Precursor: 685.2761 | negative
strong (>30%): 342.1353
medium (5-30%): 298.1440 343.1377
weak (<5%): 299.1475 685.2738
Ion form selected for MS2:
[2M-H]-
Molecular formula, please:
C19H21NO5
SMILES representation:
C1COCCC1(CNC(=O)c1ccc(C(=O)O)o1)c1ccccc1C
MS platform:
Bruker timsTOF Pro 2
CE:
20 eV
CCS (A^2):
271.6
